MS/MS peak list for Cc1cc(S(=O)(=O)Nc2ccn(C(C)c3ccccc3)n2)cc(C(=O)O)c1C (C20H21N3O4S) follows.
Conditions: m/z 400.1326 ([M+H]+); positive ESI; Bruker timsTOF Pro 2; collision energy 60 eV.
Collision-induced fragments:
105.0698(100)
103.0541(17)
79.0538(16)
77.0382(15)
132.0570(5)
159.0914(4)
186.1030(3)
83.0472(3)
184.0873(2)
171.0792(2)
